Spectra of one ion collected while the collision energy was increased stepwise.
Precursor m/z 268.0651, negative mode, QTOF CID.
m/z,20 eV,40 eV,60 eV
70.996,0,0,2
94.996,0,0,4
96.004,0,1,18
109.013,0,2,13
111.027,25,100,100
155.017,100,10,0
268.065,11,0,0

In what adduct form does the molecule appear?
[M-H]-
What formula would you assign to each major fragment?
111.027 C6H7S-, 109.013 C6H5S-, 96.004 C5H4S-
Predicted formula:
C12H15NO4S
Annotation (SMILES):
Cc1cc(C(=O)N2CCOCC2C(=O)O)c(C)s1
